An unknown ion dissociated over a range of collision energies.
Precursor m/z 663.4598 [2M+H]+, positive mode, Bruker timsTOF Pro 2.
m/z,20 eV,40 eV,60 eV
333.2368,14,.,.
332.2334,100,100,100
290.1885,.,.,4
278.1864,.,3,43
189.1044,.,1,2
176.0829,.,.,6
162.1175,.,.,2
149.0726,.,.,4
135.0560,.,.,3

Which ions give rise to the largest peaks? 332.2334 C19H30N3O2+, 278.1864 C15H24N3O2+. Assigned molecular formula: C19H29N3O2. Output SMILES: CN(CC1CC1)c1cc(C(=O)N2CC(C)(C)C(O)C2(C)C)ccn1. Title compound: 1-{2-[(cyclopropylmethyl)(methyl)amino]pyridine-4-carbonyl}-2,2,4,4-tetramethylpyrrolidin-3-ol.
